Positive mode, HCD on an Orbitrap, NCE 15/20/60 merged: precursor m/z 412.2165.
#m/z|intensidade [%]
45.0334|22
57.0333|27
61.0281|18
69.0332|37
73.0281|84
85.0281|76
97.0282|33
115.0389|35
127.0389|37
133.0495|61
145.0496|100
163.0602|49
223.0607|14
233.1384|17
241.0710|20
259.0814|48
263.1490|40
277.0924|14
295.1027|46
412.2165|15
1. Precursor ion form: [M+NH4]+
2. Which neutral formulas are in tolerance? C17H30O10 (-3.1 ppm), C17H21F3N8 (-3.7 ppm), C12H27N8O5P (-3.9 ppm); 52 CHNOPSFCl formulas within 5 ppm
3. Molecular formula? C17H30O10
4. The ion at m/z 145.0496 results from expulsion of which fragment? C11H25NO6
5. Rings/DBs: 3
6. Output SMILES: CCC=CCCOC1OC(COC2OCC(O)C(O)C2O)C(O)C(O)C1O
7. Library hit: (Z)-3-Hexenylvicianoside
